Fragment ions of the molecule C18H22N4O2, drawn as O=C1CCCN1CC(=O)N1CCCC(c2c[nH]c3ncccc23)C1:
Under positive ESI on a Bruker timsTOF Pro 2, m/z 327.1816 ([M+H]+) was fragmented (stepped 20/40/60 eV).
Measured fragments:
Big peaks, >30%: 98.0609 126.0555 202.1346 327.1818
Mid-size peaks, 5-30%: 70.0660 133.0768
Small peaks, <5%: 119.0612 131.0612 145.0765 185.1081
CCS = 170.2
